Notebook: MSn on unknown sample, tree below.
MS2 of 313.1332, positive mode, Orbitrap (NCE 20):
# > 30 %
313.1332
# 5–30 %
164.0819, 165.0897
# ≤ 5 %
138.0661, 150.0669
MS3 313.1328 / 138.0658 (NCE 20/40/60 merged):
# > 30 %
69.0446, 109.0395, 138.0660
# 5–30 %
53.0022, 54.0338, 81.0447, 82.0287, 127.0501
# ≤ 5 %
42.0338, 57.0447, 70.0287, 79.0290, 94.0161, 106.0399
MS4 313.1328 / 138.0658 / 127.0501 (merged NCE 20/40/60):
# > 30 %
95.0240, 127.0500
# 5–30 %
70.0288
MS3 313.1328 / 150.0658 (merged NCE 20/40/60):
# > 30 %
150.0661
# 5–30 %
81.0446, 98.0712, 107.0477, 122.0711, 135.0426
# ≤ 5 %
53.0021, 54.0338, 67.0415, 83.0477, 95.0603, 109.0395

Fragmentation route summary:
C13H21N4O3S+, minus C7H13NO2S gives C6H8N3O+
C13H21N4O3S+, minus C6H13NO2S gives C7H8N3O+
{"adduct": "[M+H]+", "formula": "C13H20N4O3S", "smiles": "COc1ccnc(N2CC(CN(C)S(=O)(=O)C3CC3)C2)n1"}
